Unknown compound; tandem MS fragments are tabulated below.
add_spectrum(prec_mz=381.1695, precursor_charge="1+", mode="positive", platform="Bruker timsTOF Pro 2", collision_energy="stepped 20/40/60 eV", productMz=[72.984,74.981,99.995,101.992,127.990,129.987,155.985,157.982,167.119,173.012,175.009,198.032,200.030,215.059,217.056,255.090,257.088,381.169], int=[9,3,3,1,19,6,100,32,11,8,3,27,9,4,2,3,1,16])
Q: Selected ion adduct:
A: [M+H]+
Q: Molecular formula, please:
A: C18H25ClN4O3
Q: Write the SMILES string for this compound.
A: CC(C)Oc1ncc(C(=O)NC(C)(C)c2noc(C(C)(C)C)n2)cc1Cl
